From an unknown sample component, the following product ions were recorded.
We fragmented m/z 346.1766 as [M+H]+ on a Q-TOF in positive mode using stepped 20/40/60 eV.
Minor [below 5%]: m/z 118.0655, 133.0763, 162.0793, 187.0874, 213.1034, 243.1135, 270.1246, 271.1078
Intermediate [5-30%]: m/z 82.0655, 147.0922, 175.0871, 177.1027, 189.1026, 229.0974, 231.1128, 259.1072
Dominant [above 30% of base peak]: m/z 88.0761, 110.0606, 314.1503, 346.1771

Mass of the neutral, [M+H]+ basis: 346.1766 - 1.0073 = 345.1693 Da
Mass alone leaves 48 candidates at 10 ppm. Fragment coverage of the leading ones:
C11H23N9O2S -0.6 ppm, 94%
C18H23N3O4 +1.4 ppm, 100%
C16H25F2N3OS +2.0 ppm, 94%
C12H24N7O3P +4.3 ppm, 99%
C11H20FN9O3 +5.8 ppm, 99%
Formula C18H23N3O4 matches the most product ion signal (+1.4 ppm, 9 rings plus double bonds).
Fragment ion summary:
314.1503 C17H20N3O3+, loss of methanol (CH4O)
189.1026 C11H13N2O+, loss of C7H11NO3
177.1027 C10H13N2O+, loss of C8H11NO3
175.0871 C10H11N2O+, loss of C8H13NO3
110.0606 C6H8NO+, loss of C12H16N2O3
88.0761 C4H10NO+, loss of C14H14N2O3
82.0655 C5H8N+, loss of C13H16N2O4
Fragment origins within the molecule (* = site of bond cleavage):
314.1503 *CCN1CC(C(=O)Nc2ccc3c(c2)CCC(=O)N3C)CC1=O
177.1027 *Nc1ccc2c(c1)CCC(=O)N2C
175.0871 *Nc1ccc2c(c1)CCC(=O)N2C
110.0606 *CCN1CC(*)CC1=O
Our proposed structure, COCCN1CC(C(=O)Nc2ccc3c(c2)CCC(=O)N3C)CC1=O, matches the formula C18H23N3O4.
